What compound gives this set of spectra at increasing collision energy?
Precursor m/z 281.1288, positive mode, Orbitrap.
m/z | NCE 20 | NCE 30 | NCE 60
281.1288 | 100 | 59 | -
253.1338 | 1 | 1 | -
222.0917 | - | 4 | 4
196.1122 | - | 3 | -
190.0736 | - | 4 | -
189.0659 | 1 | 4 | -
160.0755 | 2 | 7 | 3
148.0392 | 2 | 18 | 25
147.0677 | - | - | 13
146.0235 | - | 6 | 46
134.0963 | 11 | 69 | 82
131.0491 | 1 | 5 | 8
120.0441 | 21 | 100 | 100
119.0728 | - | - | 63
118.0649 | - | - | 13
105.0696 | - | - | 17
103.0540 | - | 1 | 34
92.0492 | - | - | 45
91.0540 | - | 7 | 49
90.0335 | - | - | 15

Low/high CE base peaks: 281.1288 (C17H17N2O2+) / 120.0441 (C7H6NO+).
1. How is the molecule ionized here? [M+H]+
2. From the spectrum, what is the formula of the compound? C17H16N2O2
3. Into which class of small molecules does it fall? 1,4-benzodiazepines
4. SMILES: CN1C(=O)c2ccccc2NC(=O)C1Cc1ccccc1
5. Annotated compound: cyclopeptine
